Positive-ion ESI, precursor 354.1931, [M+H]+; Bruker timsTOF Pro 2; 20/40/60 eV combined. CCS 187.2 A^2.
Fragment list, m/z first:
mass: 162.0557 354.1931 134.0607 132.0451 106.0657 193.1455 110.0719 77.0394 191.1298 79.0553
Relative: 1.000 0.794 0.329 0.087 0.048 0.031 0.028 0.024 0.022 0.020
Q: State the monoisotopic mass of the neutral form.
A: 353.1852
Q: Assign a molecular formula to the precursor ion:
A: C19H24N5O2+
Q: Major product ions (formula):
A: 193.1455 C10H17N4+; 162.0557 C9H8NO2+; 134.0607 C8H8NO+; 132.0451 C8H6NO+; 106.0657 C7H8N+
Q: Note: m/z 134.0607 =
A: C8H8NO+
Q: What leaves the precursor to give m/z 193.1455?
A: C9H7NO2
Q: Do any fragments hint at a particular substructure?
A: 77.0394 = phenyl
Q: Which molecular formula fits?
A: C19H23N5O2
Q: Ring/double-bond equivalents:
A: 11
Q: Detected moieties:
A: lactam, tertiary amine, benzene ring, piperidine
Q: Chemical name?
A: 6-[(4-{5H,6H,7H-pyrrolo[2,1-c][1,2,4]triazol-3-yl}piperidin-1-yl)methyl]-3,4-dihydro-2H-1,4-benzoxazin-3-one
Q: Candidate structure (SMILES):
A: O=C1COc2ccc(CN3CCC(c4nnc5n4CCC5)CC3)cc2N1
